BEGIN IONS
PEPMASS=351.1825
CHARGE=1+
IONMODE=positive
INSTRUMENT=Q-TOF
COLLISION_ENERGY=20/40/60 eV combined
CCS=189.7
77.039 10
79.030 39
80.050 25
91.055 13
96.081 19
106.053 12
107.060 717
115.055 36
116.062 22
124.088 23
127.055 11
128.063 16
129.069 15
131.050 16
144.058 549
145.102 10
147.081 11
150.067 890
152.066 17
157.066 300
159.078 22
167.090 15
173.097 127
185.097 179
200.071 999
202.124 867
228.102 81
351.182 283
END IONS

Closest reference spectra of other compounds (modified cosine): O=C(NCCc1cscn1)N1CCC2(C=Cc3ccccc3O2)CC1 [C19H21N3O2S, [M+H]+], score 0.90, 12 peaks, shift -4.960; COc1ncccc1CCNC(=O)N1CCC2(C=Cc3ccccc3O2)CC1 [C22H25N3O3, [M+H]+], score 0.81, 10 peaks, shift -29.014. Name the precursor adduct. [M+H]+. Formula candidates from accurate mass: C13H27F4N2O2P (+1.7 ppm), C20H22N4O2 (+2.7 ppm), C20H30OS2 (+4.0 ppm); 44 CHNOPSFCl formulas within 10 ppm. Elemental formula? C20H22N4O2. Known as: N-[2-(pyrazin-2-yl)ethyl]spiro[chromene-2,4'-piperidine]-1'-carboxamide. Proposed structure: O=C(NCCc1cnccn1)N1CCC2(C=Cc3ccccc3O2)CC1.
